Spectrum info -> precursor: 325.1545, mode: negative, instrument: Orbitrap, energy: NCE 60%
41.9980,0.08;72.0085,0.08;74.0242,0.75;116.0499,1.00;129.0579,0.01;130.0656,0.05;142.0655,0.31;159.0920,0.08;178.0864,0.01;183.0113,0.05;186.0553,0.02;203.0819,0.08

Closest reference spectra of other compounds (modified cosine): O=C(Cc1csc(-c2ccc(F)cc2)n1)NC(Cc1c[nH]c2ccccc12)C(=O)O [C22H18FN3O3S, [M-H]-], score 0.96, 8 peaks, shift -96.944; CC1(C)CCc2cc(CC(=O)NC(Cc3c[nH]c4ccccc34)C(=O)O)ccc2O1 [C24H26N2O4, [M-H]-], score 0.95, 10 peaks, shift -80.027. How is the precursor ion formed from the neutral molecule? [M-H]-. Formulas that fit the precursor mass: C15H26F3O2P (-1.5 ppm), C9H20F2N8O3 (-2.7 ppm), C17H24F2N2S (-3.2 ppm), C19H22N2O3 (-3.9 ppm), C11H23FN4O6 (+4.9 ppm); 22 CHNOPSFCl formulas within 5 ppm. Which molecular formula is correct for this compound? C19H22N2O3. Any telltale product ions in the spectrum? 74.0242 = glycinate; 41.9980 = cyanate. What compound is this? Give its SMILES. O=C(CC1=CCCCC1)NC(Cc1c[nH]c2ccccc12)C(=O)O.
